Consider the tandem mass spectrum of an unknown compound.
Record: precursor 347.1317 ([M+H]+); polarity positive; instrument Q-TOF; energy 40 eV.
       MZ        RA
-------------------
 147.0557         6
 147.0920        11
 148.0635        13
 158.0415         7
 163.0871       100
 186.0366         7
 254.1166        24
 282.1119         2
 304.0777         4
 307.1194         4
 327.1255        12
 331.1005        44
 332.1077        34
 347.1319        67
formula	C17H16F2N4O2
rdbe	11
groups	pyridine
smiles	CC(C)c1ccc(-c2noc(-c3ccnc(OCC(F)F)c3)n2)cn1
